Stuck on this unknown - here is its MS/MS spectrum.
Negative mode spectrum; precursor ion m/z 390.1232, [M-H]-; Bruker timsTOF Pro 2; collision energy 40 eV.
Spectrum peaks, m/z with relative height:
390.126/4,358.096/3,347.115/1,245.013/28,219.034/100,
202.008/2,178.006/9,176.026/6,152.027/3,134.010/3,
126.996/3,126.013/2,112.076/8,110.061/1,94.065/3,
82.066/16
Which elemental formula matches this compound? C19H22ClN3O4. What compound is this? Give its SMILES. COCCC1COCCN1C(=O)Nc1ccnc(Oc2ccccc2Cl)c1.
